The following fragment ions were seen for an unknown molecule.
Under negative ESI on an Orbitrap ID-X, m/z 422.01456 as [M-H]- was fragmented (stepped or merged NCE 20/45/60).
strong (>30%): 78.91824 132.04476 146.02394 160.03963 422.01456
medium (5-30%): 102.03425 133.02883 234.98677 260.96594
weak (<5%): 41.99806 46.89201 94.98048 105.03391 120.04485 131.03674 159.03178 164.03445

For [M-H]- the neutral molecule weighs 422.01456 + 1.0073 = 423.0218.
Elemental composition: C20H14BrN3O3, 0.0 ppm, RDBE 15.
Proposed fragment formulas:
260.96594 C11H6BrN2O-, loss of C9H7NO2
234.98677 C10H8BrN2-, loss of C10H5NO3
160.03963 C9H6NO2-, loss of C11H7BrN2O
159.03178 C9H5NO2-, loss of C11H8BrN2O
146.02394 C8H4NO2-, loss of C12H9BrN2O
133.02883 C8H5O2-, loss of C12H8BrN3O
132.04476 C8H6NO-, loss of C12H7BrN2O2
102.03425 C7H4N-, loss of C13H9BrN2O3
78.91824 Br-, loss of C20H13N3O3; bromide
Interpreted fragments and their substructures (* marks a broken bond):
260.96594 *C(=O)Nc1cc(C)nc2ccc(Br)cc12
234.98677 *Nc1cc(C)nc2ccc(Br)cc12
160.03963 *CN1C(=O)c2ccccc2C1=O
159.03178 *CN1C(=O)c2ccccc2C1=O
Formula C20H14BrN3O3 - structure Cc1cc(NC(=O)CN2C(=O)c3ccccc3C2=O)c2cc(Br)ccc2n1.
